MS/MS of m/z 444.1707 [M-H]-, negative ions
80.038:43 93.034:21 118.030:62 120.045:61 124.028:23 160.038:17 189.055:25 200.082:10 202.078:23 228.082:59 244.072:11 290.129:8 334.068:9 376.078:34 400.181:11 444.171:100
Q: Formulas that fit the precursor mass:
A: C13H26ClF6N7O (-2.6 ppm), C18H34ClFNO6P (-3.7 ppm), C26H24FN3O3 (-4.9 ppm); 90 CHNOPSFCl formulas within 5 ppm
Q: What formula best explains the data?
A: C26H24FN3O3
Q: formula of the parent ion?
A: C26H23FN3O3-
Q: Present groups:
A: carboxylic acid; tertiary amine; benzene ring; imidazole; aryl fluoride
Q: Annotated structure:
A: O=C(O)c1cnc(CN(Cc2ccc(F)cc2)Cc2ccc(OCc3ccccc3)cc2)[nH]1
Q: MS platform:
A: Orbitrap ID-X, MSn scans merged into one pseudo-MS2
Q: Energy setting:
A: merged NCE 20/30/40/60
